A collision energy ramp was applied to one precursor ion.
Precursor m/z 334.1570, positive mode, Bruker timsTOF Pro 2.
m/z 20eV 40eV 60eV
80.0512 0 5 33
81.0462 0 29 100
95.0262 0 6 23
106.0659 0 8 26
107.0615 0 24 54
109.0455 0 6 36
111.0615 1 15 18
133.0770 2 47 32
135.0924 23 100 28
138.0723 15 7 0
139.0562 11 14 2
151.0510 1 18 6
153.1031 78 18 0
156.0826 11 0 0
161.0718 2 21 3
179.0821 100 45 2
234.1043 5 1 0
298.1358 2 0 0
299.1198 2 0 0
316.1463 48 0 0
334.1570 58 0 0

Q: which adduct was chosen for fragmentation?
[M+H]+
Fragment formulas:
316.1463 C17H19FN3O2+; 179.0821 C9H11N2O2+; 156.0826 C8H11FNO+; 139.0562 C8H8FO+; 138.0723 C8H9FN+; 111.0615 C7H8F+; 109.0455 C7H6F+
From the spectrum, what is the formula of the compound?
C17H20FN3O3
What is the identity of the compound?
(2R,3R)-N-{[3-fluoro-4-(hydroxymethyl)phenyl]methyl}-2-(1H-pyrazol-5-yl)oxane-3-carboxamide
Please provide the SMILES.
O=C(NCc1ccc(CO)c(F)c1)C1CCCOC1c1ccn[nH]1
